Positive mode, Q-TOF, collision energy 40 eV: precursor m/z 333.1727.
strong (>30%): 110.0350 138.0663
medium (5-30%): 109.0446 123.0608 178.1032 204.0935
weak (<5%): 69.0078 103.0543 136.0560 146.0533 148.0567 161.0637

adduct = [M+H]+
formula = C17H21FN4O2
smiles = CCn1nc(C)c(C(=O)N2CC(C)OC(c3ccc(F)cc3)C2)n1
